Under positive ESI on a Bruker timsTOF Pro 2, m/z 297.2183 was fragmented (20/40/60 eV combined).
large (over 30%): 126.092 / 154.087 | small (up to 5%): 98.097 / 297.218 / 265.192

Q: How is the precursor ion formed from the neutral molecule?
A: [M+H]+
Q: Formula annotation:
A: C16H28N2O3
Q: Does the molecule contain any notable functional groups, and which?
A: amide, lactam, methoxy
Q: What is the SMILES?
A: CCC(C(=O)NC1CC(C)(OC)C1(C)C)N1CCCC1=O
